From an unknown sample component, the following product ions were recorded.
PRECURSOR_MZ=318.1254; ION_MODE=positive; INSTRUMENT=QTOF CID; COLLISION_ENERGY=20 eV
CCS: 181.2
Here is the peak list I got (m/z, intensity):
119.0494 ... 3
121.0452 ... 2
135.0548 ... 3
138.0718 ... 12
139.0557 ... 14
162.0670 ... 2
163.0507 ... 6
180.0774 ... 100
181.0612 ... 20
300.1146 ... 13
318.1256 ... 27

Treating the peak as [M+H]+ leaves a neutral of 318.1254 - 1.0073 = 317.1181 Da.
Mass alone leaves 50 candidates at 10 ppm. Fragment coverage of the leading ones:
C16H16FN3O3 +1.7 ppm, 98%
C13H17F2N3O4 -1.9 ppm, 91%
C11H17ClFN7O +4.4 ppm, 83%
C10H17FN7O2P +5.0 ppm, 88%
On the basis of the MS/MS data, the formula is C16H16FN3O3 (+1.7 ppm; 10 rings and double bonds).
Main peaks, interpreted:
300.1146 C16H15FN3O2+, loss of water (H2O)
163.0507 C8H7N2O2+, loss of C8H10FNO
139.0557 C8H8FO+, loss of C8H9N3O2
138.0718 C8H9FN+, loss of C8H8N2O3
135.0548 C7H7N2O+, loss of C9H10FNO2
Bond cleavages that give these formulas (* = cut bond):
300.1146 *CC(NC(=O)c1cc(=O)[nH]c(C2CC2)n1)c1cccc(F)c1
163.0507 *C(=O)c1cc(=O)[nH]c(C2CC2)n1
139.0557 *C(CO)c1cccc(F)c1
138.0718 *CC(N*)c1cccc(F)c1
The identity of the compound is O=C(NC(CO)c1cccc(F)c1)c1cc(=O)[nH]c(C2CC2)n1, formula C16H16FN3O3.
